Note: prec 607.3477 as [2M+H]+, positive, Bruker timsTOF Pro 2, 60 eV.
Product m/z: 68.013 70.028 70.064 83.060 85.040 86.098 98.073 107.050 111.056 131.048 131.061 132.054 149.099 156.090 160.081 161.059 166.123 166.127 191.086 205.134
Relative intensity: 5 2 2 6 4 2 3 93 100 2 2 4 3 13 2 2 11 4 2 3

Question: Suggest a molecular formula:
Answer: C15H21N5O2
Question: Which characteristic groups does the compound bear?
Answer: amide, phenol, primary amine, benzene ring
Question: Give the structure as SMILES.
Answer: CC(CCc1ccc(O)cc1)NC(=O)c1cn(CCN)nn1
